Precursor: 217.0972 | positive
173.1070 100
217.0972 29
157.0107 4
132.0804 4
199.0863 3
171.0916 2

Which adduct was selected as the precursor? [M+H]+
What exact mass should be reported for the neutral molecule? 216.0899
Formula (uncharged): C12H12N2O2
Which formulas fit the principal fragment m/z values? 173.1070 C11H13N2+
Which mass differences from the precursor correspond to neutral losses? CO2 (carbon dioxide) to 173.1070
Which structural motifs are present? carboxylic acid, pyridine
Resolved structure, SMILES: Cc1cc(C(=O)O)c(C)n1-c1ccccn1
MS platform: Orbitrap ID-X
Energy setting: 20% (normalized)
